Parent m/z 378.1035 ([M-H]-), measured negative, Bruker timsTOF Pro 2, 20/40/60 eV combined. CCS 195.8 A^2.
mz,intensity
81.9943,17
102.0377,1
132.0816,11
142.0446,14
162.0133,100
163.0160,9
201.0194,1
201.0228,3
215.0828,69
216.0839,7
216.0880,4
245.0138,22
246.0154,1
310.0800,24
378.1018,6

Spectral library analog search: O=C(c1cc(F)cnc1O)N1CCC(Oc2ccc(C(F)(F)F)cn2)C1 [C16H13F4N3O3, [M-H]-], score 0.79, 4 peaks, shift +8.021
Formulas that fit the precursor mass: C19H17N5O2S (+1.3 ppm), C11H27ClN3O5PS (+2.7 ppm), C20H18N3O3P (+5.8 ppm), C11H24ClF2N5OS2 (+7.6 ppm), C16H27ClNO3PS (-7.9 ppm); 125 CHNOPSFCl formulas within 10 ppm
Neutral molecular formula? C19H17N5O2S
If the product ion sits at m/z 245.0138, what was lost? C9H11N
Best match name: N-[2-oxo-2-(1,2,3,4-tetrahydroquinolin-1-yl)ethyl]-2-(pyrimidin-2-yl)-1,3-thiazole-5-carboxamide
Identify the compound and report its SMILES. O=C(NCC(=O)N1CCCc2ccccc21)c1cnc(-c2ncccn2)s1
